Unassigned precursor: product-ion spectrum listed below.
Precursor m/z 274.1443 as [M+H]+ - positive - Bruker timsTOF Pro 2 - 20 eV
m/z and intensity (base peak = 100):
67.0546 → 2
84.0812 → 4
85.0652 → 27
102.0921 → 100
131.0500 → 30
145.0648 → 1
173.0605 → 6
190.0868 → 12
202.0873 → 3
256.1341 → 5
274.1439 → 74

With [M+H]+ as the ion type, we get M = 274.1443 - 1.0073 = 273.1370.
10 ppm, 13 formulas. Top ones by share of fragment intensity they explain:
C9H19N7OS -0.6 ppm, 84%
C7H21FN5O3P +1.5 ppm, 98%
C16H19NO3 +1.9 ppm, 100%
Fragment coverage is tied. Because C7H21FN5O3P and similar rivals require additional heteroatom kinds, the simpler C16H19NO3 is chosen (+1.9 ppm; RDBE 8).
Main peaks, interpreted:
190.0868 C11H12NO2+, loss of C5H8O
173.0605 C11H9O2+, loss of C5H11NO
131.0500 C9H7O+, loss of C7H13NO2
102.0921 C5H12NO+, loss of C11H8O2
85.0652 C5H9O+, loss of C11H11NO2
Assign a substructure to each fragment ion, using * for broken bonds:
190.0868 *NC(=O)CCc1cc2ccccc2o1
173.0605 *C(=O)CCc1cc2ccccc2o1
131.0500 *Cc1cc2ccccc2o1
102.0921 *NCC1CCCO1
The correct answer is 3-(1-benzofuran-2-yl)-N-[(oxolan-2-yl)methyl]propanamide, C16H19NO3, SMILES C(Cc1cc2ccccc2o1)C(=O)NCC1CCCO1.
